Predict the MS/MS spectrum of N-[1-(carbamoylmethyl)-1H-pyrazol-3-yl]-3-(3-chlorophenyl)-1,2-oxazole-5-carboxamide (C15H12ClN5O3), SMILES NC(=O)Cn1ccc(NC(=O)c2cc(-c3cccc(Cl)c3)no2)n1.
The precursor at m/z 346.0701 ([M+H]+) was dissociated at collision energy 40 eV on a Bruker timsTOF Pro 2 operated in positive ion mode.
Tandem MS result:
96.056/24
111.000/17
122.035/25
146.035/11
150.011/28
164.027/6
178.006/100
191.057/11
301.049/5
